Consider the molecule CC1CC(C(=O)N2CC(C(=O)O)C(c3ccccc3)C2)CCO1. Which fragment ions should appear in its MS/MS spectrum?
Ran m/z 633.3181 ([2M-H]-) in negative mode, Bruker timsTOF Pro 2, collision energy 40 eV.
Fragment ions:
316.155 100 C18H22NO4-
142.087 13 C7H12NO2-
